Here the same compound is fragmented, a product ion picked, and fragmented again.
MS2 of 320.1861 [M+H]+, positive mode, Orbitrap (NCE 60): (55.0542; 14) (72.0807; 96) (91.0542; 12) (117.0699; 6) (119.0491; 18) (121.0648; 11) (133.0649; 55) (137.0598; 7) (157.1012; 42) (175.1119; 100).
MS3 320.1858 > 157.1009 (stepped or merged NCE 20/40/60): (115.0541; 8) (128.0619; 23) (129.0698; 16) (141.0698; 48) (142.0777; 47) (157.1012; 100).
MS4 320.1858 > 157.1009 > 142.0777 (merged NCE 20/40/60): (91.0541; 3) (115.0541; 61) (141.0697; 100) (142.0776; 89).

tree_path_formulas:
C18H26NO4+ -(C6H13NO4)-> C12H13+ -(CH3)-> C11H10+
1. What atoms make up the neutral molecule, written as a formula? C18H25NO4
2. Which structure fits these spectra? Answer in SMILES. CC(C)C(NC(=O)Cc1ccc2c(c1)CCC(C)(C)O2)C(=O)O
